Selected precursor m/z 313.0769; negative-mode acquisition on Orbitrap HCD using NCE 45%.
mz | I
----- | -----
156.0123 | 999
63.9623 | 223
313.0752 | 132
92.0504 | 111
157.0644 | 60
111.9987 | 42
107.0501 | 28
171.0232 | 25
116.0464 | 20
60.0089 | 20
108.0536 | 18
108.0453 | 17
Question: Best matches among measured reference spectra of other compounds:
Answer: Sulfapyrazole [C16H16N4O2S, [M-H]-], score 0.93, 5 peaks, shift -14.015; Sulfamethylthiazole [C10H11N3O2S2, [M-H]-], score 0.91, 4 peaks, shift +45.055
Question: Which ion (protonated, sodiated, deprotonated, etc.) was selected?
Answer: [M-H]-
Question: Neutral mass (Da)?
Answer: 314.0837
Question: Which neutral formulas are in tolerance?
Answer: C15H14N4O2S (+1.4 ppm), C10H18O11 (-2.3 ppm), C14H19ClN2O2S (-4.5 ppm), C12H12F2N4O4 (+4.8 ppm); 28 CHNOPSFCl formulas within 5 ppm
Question: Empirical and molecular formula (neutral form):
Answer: C15H14N4O2S
Question: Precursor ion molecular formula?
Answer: C15H13N4O2S-
Question: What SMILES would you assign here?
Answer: Nc1ccc(S(=O)(=O)Nc2ccnn2-c2ccccc2)cc1
Question: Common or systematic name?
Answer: sulfaphenazole
